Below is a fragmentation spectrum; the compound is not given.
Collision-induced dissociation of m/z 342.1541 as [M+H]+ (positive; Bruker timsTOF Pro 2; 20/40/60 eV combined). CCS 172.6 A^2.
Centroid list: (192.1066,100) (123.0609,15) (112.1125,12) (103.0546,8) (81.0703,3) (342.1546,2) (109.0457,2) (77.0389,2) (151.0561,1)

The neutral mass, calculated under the [M+H]+ assumption, is 342.1541 - 1.0073 = 341.1468 Da.
Accurate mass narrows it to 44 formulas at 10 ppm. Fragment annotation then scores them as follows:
C17H22ClF2N3 -0.6 ppm, 100%
C15H18F3N5O +1.4 ppm, 100%
C17H24FNO3S +2.1 ppm, 100%
C18H17F2N5 +4.8 ppm, 100%
C15H21F2N5S -5.1 ppm, 100%
Tie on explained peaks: C17H24FNO3S vs C18H17F2N5. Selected C17H24FNO3S at +2.1 ppm, RDBE 6.
Annotated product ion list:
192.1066 C8H18NO2S+, loss of C9H7FO
123.0609 C8H8F+, loss of C9H17NO3S
112.1125 C7H14N+, loss of C10H11FO3S
103.0546 C8H7+, loss of C9H18FNO3S
81.0703 C6H9+, loss of C11H16FNO3S
These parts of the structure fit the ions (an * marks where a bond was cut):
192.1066 *N(C)C1CCCCC1S(C)(=O)=O
123.0609 *CCc1cccc(F)c1
112.1125 *C1CCCCC1N(*)C
103.0546 *CCc1cccc(*)c1
Our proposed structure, CN(C(=O)CCc1cccc(F)c1)C1CCCCC1S(C)(=O)=O, matches the formula C17H24FNO3S.
Alternative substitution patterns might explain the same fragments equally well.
